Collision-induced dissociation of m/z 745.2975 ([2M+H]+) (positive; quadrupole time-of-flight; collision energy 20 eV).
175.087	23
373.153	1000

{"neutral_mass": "372.1449", "formula": "C21H19F3N2O", "fragments": "373.153 C21H20F3N2O+"}
